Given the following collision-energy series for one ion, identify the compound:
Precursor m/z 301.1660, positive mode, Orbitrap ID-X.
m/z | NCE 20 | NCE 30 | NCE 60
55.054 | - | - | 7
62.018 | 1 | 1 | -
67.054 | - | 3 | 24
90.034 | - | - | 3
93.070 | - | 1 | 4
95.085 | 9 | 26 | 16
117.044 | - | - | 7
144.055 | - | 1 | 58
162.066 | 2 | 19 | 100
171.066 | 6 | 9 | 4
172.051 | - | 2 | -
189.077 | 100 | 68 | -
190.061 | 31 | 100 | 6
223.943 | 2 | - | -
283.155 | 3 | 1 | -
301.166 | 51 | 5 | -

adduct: [M+H]+
fragments: 189.077 C9H9N4O+, 144.055 C8H6N3+, 95.085 C7H11+, 67.054 C5H7+
formula: C16H20N4O2
smiles: O=C(NC1CCC(CO)CC1)c1ccc(-c2cn[nH]c2)cn1
